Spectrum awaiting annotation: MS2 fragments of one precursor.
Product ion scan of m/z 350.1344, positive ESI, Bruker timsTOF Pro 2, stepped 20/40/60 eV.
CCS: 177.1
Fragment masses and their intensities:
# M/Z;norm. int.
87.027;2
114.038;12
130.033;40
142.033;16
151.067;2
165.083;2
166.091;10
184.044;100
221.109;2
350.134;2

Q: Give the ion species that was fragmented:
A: [M+H]+
Q: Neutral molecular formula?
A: C17H20FN3O2S
Q: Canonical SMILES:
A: Cc1sc(=O)n(CCC(=O)N2CCN(C)c3cc(F)ccc32)c1C
